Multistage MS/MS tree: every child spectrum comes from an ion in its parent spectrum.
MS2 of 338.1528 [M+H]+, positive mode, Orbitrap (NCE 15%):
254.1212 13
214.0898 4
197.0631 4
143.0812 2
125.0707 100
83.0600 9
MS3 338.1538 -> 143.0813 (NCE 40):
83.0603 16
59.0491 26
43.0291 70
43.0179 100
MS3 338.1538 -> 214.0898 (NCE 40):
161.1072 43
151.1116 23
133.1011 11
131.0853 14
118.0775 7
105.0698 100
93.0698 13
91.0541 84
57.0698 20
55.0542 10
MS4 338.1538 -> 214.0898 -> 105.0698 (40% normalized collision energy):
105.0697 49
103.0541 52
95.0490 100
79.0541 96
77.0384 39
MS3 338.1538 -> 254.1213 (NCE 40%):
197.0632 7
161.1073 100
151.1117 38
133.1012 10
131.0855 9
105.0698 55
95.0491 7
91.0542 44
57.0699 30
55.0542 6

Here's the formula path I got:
C16H24N3O3S+ -(C6H8N2O)-> C10H16NO2S+
C16H24N3O3S+ -(C3H4N2O)-> C13H20NO2S+
Which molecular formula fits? C16H23N3O3S. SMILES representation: Cc1nc(C(C)(C)NS(=O)(=O)c2ccc(C(C)(C)C)cc2)no1.
